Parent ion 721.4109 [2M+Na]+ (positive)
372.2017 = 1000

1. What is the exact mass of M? 349.2114
2. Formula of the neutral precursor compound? C17H27N5O3
3. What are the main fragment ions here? 372.2017 C17H27N5NaO3+
4. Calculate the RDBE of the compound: 7
5. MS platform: Bruker timsTOF Pro 2
6. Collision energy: stepped 20/40/60 eV
7. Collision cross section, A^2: 266.0
